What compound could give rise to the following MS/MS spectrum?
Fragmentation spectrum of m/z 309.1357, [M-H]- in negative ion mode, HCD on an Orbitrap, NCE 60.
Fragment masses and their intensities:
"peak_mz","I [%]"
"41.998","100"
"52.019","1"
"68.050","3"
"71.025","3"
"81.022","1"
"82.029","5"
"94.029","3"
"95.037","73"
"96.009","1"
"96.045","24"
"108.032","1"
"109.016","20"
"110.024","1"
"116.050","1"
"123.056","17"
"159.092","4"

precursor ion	C17H17N4O2-
fragments	82.029 C4H4NO-; 41.998 CNO-
formula	C17H18N4O2
rdbe	11
smiles	c1cccc2[nH]cc(CCNC(=O)Cn3nc(C)ccc3=O)c12
